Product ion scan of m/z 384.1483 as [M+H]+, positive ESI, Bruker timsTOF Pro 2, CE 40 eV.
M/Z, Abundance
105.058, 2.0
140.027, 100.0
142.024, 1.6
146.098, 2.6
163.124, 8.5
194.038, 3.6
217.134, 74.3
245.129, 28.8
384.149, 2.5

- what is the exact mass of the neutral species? 383.1401
- Formulas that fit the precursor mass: C21H22ClN3O2 (+2.5 ppm), C15H29NO6S2 (-6.8 ppm), C14H21N7O4S (+9.0 ppm); 97 CHNOPSFCl formulas within 10 ppm
- Formula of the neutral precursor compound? C21H22ClN3O2
- Interpret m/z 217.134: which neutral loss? C8H6ClNO
- Functional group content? amide, lactam, benzene ring, pyridine, piperidine, aryl chloride
- Tentative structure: O=C(C1CC(=O)N(c2ccc(Cl)cc2)C1)N1CCC(c2ccncc2)CC1
